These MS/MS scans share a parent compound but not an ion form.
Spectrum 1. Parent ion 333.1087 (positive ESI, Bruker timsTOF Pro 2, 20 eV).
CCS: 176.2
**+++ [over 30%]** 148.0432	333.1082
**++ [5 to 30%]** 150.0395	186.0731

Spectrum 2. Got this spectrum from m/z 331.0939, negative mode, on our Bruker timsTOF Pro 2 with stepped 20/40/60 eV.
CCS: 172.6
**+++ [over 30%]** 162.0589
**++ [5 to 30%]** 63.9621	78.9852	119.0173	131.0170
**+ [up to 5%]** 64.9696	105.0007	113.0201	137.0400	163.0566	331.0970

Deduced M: 332.1014 from 333.1087 as [M+H]+; 332.1012 from 331.0939 as [M-H]-.
Question: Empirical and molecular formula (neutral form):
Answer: C14H18F2N2O3S
Question: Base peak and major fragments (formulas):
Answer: from the [M+H]+ precursor, 186.0731 C9H10F2NO+; 148.0432 C5H10NO2S+
Question: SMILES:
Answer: CN1CCS(=O)(=O)CC1CC(=O)NCc1cc(F)ccc1F
